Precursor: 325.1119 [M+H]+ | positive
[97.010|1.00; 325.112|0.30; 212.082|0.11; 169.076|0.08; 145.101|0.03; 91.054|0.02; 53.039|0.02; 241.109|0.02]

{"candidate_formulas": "C17H16N4OS (+0.4 ppm), C16H18ClFN2O2 (+1.7 ppm), C8H16F4N4O5 (-3.3 ppm); 30 CHNOPSFCl formulas within 5 ppm", "formula": "C17H16N4OS", "fragments": "212.082 C12H10N3O+; 169.076 C11H9N2+; 97.010 C5H5S+", "rdbe": "12", "smiles": "O=C(NCc1cccs1)NCc1cccnc1-c1cccnc1", "instrument": "Orbitrap ID-X", "collision_energy": "NCE 20/30/60 merged"}
